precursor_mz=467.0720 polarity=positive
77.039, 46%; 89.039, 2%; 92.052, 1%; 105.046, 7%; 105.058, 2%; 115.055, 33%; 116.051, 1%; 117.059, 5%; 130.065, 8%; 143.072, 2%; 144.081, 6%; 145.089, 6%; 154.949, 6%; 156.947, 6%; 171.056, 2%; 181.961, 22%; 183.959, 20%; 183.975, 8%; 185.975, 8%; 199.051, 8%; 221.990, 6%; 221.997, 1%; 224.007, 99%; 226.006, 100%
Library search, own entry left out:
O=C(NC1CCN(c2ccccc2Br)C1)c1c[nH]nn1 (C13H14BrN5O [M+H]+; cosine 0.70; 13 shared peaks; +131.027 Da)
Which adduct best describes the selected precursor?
[M+H]+
So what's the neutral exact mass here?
466.0641
Top-ranked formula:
C22H19BrN4O3
State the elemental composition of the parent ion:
C22H20BrN4O3+
Major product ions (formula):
224.007 C10H11BrN+, 181.961 C7H5BrN+, 130.065 C9H8N+, 115.055 C9H7+, 77.039 C6H5+
Assigned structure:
O=C(NC1CCCN(c2ccc(Br)cc2)C1=O)c1ccc(=O)n(-c2ccccc2)n1
Which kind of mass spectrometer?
Bruker timsTOF Pro 2
Energy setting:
60 eV
Collision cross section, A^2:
210.7
